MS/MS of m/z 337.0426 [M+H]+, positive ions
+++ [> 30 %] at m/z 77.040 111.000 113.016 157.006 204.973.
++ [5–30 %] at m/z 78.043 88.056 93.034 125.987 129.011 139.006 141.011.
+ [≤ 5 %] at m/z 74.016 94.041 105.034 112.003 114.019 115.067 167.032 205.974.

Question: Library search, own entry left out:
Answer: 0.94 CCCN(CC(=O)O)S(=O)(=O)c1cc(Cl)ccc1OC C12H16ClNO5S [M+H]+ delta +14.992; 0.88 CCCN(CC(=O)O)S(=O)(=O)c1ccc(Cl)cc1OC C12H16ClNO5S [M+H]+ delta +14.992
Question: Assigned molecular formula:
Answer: C12H14ClFN2O4S
Question: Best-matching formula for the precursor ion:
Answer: C12H15ClFN2O4S+
Question: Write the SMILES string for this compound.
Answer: C(N)(=O)C1CC(F)CN1S(=O)(=O)c1cc(Cl)ccc1OC
Question: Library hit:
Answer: (2S,4R)-1-(5-chloro-2-methoxybenzenesulfonyl)-4-fluoropyrrolidine-2-carboxamide
Question: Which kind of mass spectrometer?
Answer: Bruker timsTOF Pro 2
Question: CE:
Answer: 40 eV
Question: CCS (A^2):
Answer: 166.1
